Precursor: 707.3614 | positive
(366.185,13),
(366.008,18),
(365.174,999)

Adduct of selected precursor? [2M+Na]+. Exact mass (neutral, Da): 342.1856. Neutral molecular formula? C19H23FN4O. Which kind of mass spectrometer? Bruker timsTOF Pro 2. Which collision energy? 60 eV. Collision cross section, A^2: 272.9.
